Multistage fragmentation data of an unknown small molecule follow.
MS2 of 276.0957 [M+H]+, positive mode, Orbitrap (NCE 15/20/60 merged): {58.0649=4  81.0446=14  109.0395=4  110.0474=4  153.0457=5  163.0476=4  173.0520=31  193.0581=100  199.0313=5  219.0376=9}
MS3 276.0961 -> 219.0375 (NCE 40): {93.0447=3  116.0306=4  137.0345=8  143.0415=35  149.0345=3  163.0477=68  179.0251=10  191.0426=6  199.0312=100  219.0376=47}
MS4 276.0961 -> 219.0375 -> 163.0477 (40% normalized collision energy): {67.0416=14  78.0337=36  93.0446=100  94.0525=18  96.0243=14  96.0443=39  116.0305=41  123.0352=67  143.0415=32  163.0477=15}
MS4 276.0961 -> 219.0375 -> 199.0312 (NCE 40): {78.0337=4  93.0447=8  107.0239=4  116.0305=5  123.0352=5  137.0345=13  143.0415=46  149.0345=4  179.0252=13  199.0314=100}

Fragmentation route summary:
C11H13F3N3O2+ -(C3H7N)-> C8H6F3N2O2+ -(C2O2)-> C6H6F3N2+
C11H13F3N3O2+ -(C3H7N)-> C8H6F3N2O2+ -(FH)-> C8H5F2N2O2+
Formula: C11H12F3N3O2
Smiles: O=C(Nc1cccn(CC(F)(F)F)c1=O)NC1CC1
